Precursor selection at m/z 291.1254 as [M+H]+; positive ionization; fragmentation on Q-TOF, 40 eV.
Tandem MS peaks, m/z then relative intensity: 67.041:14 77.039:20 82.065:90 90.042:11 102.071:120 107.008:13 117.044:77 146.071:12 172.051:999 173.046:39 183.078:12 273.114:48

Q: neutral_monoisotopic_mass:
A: 290.1179
Q: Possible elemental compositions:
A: C14H15FN4O2 (+0.8 ppm), C15H19N2O2P (-1.0 ppm), C13H22O5S (-2.3 ppm), C8H17F3N4O4 (-7.1 ppm), C6H20ClFN8S (-7.9 ppm); 32 CHNOPSFCl formulas within 10 ppm
Q: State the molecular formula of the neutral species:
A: C14H15FN4O2
Q: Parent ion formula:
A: C14H16FN4O2+
Q: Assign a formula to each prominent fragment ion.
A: 273.114 C14H14FN4O+; 173.046 C8H5N4O+; 172.051 C9H6N3O+; 102.071 C5H9FN+; 82.065 C5H8N+
Q: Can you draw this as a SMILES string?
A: O=C(c1ncn(-c2ccccc2)n1)N1CC(F)CC1CO
